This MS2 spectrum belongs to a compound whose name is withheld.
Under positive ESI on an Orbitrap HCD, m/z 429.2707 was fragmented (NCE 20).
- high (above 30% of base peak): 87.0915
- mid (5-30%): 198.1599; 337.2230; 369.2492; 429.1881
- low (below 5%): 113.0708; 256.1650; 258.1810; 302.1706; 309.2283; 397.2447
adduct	[M+H]+
neutral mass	428.2635
precursor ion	C20H37N4O6+
fragments	369.2492 C18H33N4O4+, 337.2230 C17H29N4O3+, 198.1599 C10H20N3O+, 113.0708 C5H9N2O+, 87.0915 C4H11N2+
formula	C20H36N4O6
rdbe	5
groups	ester, methoxy, urea, piperazine
smiles	CCC(C)C(NC(=O)N1CCN(C(=O)NC(C(=O)OC)C(C)CC)CC1)C(=O)OC
